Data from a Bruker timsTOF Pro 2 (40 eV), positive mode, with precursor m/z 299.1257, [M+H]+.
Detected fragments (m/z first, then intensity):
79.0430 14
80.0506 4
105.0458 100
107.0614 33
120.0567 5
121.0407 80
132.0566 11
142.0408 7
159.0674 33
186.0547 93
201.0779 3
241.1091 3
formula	C14H14N6O2
smiles	CC1(Cn2cc(-c3nc(-c4ccncc4)no3)nn2)COC1
